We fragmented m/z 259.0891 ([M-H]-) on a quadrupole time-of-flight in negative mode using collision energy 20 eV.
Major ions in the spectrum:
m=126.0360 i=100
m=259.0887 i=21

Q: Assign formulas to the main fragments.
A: 126.0360 C6H5FNO-
Q: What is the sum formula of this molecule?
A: C14H13FN2O2
Q: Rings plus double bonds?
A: 9
Q: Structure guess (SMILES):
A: O=C(CCc1ccccn1)Nc1cc(F)ccc1O
Q: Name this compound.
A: N-(5-fluoro-2-hydroxyphenyl)-3-(pyridin-2-yl)propanamide
